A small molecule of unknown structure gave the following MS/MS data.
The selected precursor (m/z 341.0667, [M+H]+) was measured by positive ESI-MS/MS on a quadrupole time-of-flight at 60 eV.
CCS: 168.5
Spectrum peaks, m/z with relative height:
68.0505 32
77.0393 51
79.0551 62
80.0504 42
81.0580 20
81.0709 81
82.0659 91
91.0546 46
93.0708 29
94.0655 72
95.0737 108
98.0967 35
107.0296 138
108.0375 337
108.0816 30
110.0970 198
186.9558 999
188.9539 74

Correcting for [M+H]+, the parent compound comes out at 341.0667 - 1.0073 = 340.0594 Da.
Elemental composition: C15H18BrFN2O, +2.3 ppm, RDBE 7.
Explaining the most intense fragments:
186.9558 C7H5BrF+, loss of C8H14N2O
110.0970 C7H12N+, loss of C8H7BrFNO
108.0375 C7H5F+, loss of C8H14BrN2O
107.0296 C7H4F+, loss of C8H15BrN2O
95.0737 C6H9N+, loss of C9H10BrFNO
Verdict: N-{6-azaspiro[2.5]octan-1-yl}-2-(2-bromo-5-fluorophenyl)acetamide, formula C15H18BrFN2O, SMILES O=C(Cc1cc(F)ccc1Br)NC1CC12CCNCC2.
